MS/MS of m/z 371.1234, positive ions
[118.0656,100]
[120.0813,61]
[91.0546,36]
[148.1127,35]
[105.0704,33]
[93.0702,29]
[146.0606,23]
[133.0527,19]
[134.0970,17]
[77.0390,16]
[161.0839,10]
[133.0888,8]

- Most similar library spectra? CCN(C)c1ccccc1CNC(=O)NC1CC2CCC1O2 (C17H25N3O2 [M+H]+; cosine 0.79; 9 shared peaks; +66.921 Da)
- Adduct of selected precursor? [M+H]+
- Formula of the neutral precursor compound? C20H19FN2O2S
- Note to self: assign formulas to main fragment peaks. 146.0606 C9H8NO+; 134.0970 C9H12N+; 133.0527 C8H7NO+; 120.0813 C8H10N+; 118.0656 C8H8N+; 105.0704 C8H9+; 93.0702 C7H9+; 91.0546 C7H7+
- Identify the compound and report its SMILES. CCN(C(=O)Cn1c(-c2ccccc2F)csc1=O)c1ccccc1C
- Instrument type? Bruker timsTOF Pro 2
- CE: 60 eV
- CCS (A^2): 186.3
